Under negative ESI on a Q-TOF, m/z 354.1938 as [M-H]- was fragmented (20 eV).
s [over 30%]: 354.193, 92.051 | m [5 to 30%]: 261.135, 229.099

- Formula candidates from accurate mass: C19H25N5O2 (+0.7 ppm), C16H34FNO2S2 (-1.2 ppm), C15H31ClFN3O3 (-7.7 ppm), C16H29N5O2S (-8.8 ppm); 32 CHNOPSFCl formulas within 10 ppm
- Which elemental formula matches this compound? C19H25N5O2
- Main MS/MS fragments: 261.135 C13H17N4O2-; 229.099 C13H13N2O2-; 92.051 C6H6N-
- Name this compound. N3-methyl-N3-[(1-methyl-1H-pyrazol-4-yl)methyl]-N1-phenylpiperidine-1,3-dicarboxamide
- Inferred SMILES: C1CCC(C(=O)N(C)Cc2cnn(C)c2)CN1C(=O)Nc1ccccc1
